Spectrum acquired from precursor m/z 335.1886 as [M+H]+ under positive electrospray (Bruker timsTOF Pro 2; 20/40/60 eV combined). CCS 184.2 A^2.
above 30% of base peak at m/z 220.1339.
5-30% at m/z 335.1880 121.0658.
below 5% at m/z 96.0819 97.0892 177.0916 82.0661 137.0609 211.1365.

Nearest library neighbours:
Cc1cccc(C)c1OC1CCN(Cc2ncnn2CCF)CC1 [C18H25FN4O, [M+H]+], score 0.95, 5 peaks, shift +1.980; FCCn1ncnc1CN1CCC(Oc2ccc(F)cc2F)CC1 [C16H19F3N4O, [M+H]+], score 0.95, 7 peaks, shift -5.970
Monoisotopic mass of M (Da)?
334.1805
Assigned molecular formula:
C17H23FN4O2
Proposed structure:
COc1ccc(OC2CCN(Cc3ncnn3CCF)CC2)cc1
